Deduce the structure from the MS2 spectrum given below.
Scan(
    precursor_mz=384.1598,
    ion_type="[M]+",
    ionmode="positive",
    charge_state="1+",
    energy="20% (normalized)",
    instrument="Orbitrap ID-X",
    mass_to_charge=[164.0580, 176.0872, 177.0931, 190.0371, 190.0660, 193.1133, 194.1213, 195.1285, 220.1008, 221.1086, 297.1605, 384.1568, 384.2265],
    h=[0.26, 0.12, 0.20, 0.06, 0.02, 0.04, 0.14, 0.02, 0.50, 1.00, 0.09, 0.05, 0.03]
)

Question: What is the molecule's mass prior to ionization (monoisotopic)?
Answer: 384.1598
Question: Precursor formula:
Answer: C20H21FN4O3+
Question: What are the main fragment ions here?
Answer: 221.1086 C12H14FN2O+; 220.1008 C12H13FN2O+; 194.1213 C11H15FN2+; 193.1133 C11H14FN2+; 190.0371 C9H6N2O3+; 176.0872 C11H11FN+; 164.0580 C8H8N2O2+
Question: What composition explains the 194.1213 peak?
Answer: C11H15FN2+
Question: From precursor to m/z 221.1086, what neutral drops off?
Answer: C8H7N2O2
Question: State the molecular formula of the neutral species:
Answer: C20H21FN4O3
Question: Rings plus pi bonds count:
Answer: 12
Question: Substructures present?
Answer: aniline nitrogen; urea; benzene ring; pyrrolidine; aryl fluoride
Question: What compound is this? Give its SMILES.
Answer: Cn1c(=O)oc2cc(NC(=O)NCC3CCN(c4ccc(F)cc4)C3)ccc21
